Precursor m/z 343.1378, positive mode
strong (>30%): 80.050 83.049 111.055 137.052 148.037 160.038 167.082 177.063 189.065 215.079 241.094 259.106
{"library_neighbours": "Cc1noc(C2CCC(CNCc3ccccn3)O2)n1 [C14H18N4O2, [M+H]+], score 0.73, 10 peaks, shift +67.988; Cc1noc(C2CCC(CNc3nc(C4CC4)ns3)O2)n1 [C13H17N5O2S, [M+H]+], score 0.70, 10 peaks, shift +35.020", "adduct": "[M+H]+", "candidate_formulas": "C15H17F3N4O2 (+0.5 ppm), C14H28Cl2N2OS (+1.7 ppm), C18H19FN4S (-2.7 ppm), C11H19N8O3P (-3.7 ppm); 66 CHNOPSFCl formulas within 10 ppm", "formula": "C15H17F3N4O2", "groups": "secondary amine, pyridine, trifluoromethyl", "smiles": "Cc1noc(C2CCC(CNCc3ncccc3C(F)(F)F)O2)n1", "instrument": "Bruker timsTOF Pro 2", "collision_energy": "40 eV", "ccs": "170.8"}
